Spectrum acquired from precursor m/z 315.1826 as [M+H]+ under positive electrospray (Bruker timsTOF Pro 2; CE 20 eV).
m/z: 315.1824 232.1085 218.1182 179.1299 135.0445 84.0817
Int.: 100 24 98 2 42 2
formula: C17H22N4O2
fragments: 218.1182 C13H16NO2+; 135.0445 C8H7O2+
groups: tertiary amine, benzene ring, pyrrolidine
smiles: N1(Cc2cccc3c2OCO3)CCCC1Cn1nc(C)nc1C
